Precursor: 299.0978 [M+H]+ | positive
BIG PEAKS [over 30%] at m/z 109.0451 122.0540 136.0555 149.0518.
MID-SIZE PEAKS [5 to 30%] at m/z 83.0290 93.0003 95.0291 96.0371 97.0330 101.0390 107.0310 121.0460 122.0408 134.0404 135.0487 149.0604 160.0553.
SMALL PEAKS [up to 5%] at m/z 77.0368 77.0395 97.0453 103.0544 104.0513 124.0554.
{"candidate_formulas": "C10H9F3N8 (+1.0 ppm), C12H15FN4O2S (+1.8 ppm), C9H16F2N4O3S (-2.0 ppm), C8H15FN4O7 (-6.6 ppm), C9H17Cl2FN6 (+9.9 ppm); 43 CHNOPSFCl formulas within 10 ppm", "formula": "C12H15FN4O2S", "fragments": "109.0451 C7H6F+; 97.0453 C6H6F+; 96.0371 C6H5F+; 95.0291 C6H4F+; 93.0003 C2H5O2S+", "diagnostic_ions": "109.0451 = fluorobenzyl, 77.0368 = phenyl", "rdbe": "7", "groups": "sulfone; benzene ring; aryl fluoride", "smiles": "CCS(=O)(=O)CCn1nnc(-c2ccc(F)c(C)c2)n1", "name": "2-[2-(ethanesulfonyl)ethyl]-5-(4-fluoro-3-methylphenyl)-2H-1,2,3,4-tetrazole", "instrument": "Bruker timsTOF Pro 2", "collision_energy": "60 eV", "ccs": "166.9"}
